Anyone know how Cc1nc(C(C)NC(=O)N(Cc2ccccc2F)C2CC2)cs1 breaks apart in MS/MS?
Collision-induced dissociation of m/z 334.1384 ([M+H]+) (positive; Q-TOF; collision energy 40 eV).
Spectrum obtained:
85.0111	10
109.0456	75	C7H6F+
126.0381	100
128.0341	5
166.1033	4	C10H13FN+
CCS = 173.9
